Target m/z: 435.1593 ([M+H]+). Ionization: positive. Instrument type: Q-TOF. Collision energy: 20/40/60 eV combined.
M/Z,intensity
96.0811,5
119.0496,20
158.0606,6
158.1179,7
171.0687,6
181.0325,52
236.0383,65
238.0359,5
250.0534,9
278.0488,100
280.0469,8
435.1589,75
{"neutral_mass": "434.1512", "candidate_formulas": "C21H26N2O6S (+2.0 ppm), C19H24Cl2N8 (+4.4 ppm), C14H26F4N6OS2 (-5.9 ppm), C19H18N10O3 (-9.9 ppm); 218 CHNOPSFCl formulas within 10 ppm", "formula": "C21H26N2O6S", "fragments": "278.0488 C13H12NO4S+; 250.0534 C12H12NO3S+; 236.0383 C11H10NO3S+; 158.1179 C8H16NO2+; 158.0606 C10H8NO+; 119.0496 C8H7O+; 96.0811 C6H10N+", "groups": "carboxylic acid; amide; sulfone; benzene ring; piperidine", "smiles": "CS(=O)(=O)c1ccc(-c2cnc(CCC(=O)N3CCCC(CCC(=O)O)C3)o2)cc1", "name": "3-(1-{3-[5-(4-methanesulfonylphenyl)-1,3-oxazol-2-yl]propanoyl}piperidin-3-yl)propanoic acid"}
